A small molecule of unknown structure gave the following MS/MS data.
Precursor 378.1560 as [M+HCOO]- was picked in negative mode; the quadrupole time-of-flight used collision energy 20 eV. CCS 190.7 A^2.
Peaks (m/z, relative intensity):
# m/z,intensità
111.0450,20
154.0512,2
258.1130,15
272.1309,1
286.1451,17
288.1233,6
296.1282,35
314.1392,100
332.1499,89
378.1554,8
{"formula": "C18H23NO5", "smiles": "CCc1cccc2c1OCCC2NC(=O)C1=CC(O)C(O)C(O)C1"}
